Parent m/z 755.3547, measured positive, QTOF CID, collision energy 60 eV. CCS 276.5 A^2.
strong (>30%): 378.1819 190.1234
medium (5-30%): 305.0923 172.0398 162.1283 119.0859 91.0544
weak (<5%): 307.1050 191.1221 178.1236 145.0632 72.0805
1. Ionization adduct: [2M+H]+
2. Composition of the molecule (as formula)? C22H23N3O3
3. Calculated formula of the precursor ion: C44H47N6O6+
4. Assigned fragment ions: 378.1819 C22H24N3O3+; 305.0923 C18H13N2O3+; 190.1234 C12H16NO+; 172.0398 C10H6NO2+; 91.0544 C7H7+
5. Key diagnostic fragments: 91.0544 = benzyl/tropylium
6. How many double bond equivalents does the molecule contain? 13
7. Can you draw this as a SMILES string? CCN(CC)C(=O)c1ccc(CNC(=O)c2ccc(-c3cnco3)cc2)cc1
